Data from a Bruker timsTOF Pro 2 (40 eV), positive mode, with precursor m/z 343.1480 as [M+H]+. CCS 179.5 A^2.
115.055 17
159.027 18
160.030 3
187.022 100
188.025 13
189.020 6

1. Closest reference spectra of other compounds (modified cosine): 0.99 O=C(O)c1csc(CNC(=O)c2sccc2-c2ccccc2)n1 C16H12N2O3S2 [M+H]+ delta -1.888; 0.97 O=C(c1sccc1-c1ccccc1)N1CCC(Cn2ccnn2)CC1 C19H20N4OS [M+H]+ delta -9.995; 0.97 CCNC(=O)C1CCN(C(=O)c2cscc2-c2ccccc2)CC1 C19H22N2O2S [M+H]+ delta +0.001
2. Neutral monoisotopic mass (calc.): 342.1402
3. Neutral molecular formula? C19H22N2O2S
4. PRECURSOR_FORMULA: C19H23N2O2S+
5. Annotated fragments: 187.022 C11H7OS+; 159.027 C10H7S+
6. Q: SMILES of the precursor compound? CCNC(=O)C1CCN(C(=O)c2sccc2-c2ccccc2)CC1
